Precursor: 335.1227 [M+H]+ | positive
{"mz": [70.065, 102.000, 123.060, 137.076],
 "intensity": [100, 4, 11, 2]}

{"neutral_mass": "334.1151", "formula": "C17H19FN2O2S", "fragments": "123.060 C8H8F+; 102.000 C3H4NOS+; 70.065 C4H8N+", "diagnostic_ions": "70.065 = pyrrolinium (proline/pyrrolidine immonium)", "smiles": "Cc1ccc(CCC(=O)N2CCC(Oc3nccs3)C2)cc1F", "instrument": "Orbitrap ID-X", "collision_energy": "60% (normalized)"}
